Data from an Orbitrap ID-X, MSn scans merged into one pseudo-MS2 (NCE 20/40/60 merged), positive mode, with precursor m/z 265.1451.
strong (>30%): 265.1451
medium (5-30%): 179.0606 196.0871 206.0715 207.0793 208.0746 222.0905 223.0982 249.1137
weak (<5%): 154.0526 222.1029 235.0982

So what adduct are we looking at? [M+H]+. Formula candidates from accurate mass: C16H16N4 (+1.2 ppm), C12H21FO5 (+2.0 ppm), C13H17FN4O (-3.1 ppm), C8H20N6O2S (+3.7 ppm); 6 CHNOPSFCl formulas within 5 ppm. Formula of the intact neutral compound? C16H16N4. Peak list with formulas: 223.0982 C13H11N4+, 208.0746 C12H8N4+, 206.0715 C13H8N3+. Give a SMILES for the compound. CC1CCc2nc(N)c(C#N)c(-c3cccnc3)c2C1.
